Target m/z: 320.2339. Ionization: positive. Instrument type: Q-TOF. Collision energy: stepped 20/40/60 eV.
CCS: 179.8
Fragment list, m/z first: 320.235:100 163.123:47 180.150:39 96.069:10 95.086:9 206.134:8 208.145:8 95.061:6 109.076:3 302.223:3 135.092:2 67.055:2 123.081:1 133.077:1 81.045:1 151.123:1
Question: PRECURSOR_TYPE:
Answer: [M+H]+
Question: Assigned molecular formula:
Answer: C18H29N3O2
Question: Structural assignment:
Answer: Cn1ccnc1CC1CCN(C(=O)C(O)C2CCCCC2)CC1
